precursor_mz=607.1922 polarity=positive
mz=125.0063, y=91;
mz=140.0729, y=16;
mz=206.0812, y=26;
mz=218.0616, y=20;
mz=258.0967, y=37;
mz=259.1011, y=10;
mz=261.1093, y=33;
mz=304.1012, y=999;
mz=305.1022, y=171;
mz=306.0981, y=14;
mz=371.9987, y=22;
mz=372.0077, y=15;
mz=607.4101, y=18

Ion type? [2M+H]+
Proposed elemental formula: C16H17NO3S
Proposed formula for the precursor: C32H35N2O6S2+
Which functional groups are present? carboxylic acid, amide, benzene ring, thiophene
Annotation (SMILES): Cc1cscc1C(=O)Nc1ccc(C(C)(C)C(=O)O)cc1
Instrument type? Bruker timsTOF Pro 2
CE: stepped 20/40/60 eV
CCS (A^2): 230.7
